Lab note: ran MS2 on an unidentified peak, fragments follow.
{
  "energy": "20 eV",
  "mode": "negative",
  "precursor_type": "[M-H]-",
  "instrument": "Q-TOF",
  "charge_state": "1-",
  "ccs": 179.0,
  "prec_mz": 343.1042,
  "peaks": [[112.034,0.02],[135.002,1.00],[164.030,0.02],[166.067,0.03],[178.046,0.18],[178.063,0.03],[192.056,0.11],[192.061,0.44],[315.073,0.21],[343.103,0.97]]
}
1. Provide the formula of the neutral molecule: C17H17FN4OS
2. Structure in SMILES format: CCN(CC(=O)NCc1ccc(F)cc1)c1ncnc2ccsc12
